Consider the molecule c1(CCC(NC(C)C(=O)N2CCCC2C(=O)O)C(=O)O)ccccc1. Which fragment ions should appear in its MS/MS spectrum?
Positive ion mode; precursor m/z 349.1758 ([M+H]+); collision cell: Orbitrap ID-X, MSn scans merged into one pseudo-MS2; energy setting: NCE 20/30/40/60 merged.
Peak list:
56.0494	196	C3H6N+
65.0384	289	C5H5+
91.0541	999	C7H7+
102.0549	344	C4H8NO2+
115.0541	405	C9H7+
117.0697	611	C9H9+
160.1120	233	C11H14N+
206.1176	566	C12H16NO2+
